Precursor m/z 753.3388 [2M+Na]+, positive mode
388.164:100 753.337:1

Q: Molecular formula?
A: C21H23N3O3
Q: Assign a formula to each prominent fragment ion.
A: 388.164 C21H23N3NaO3+
Q: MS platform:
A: Bruker timsTOF Pro 2
Q: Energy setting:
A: 20 eV
Q: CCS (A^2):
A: 268.8
